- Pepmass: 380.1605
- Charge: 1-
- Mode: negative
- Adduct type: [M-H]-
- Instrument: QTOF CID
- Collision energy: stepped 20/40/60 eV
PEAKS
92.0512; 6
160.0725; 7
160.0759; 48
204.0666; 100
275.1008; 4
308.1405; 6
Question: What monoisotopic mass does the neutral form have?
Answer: 381.1689
Question: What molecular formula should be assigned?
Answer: C21H23N3O4
Question: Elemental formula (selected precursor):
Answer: C21H22N3O4-
Question: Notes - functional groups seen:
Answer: ester; amide; lactam; benzene ring; pyridine
Question: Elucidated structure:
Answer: C1(=O)CCCN1c1cccc(C(=O)OC(C)C(=O)NCCc2ccncc2)c1
